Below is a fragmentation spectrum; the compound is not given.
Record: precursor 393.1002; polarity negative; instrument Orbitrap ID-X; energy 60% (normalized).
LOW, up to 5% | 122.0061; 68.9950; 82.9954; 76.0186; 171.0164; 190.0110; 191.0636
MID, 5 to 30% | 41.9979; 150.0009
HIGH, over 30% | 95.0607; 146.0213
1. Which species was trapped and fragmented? [M-H]-
2. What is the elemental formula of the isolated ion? C18H16F3N4OS-
3. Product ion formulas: 82.9954 C4H3S-, 41.9979 CNO-
4. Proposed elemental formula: C18H17F3N4OS
5. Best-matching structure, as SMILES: Cc1cc(C)n(C(CNC(=O)c2ccc(C(F)(F)F)nc2)c2ccsc2)n1
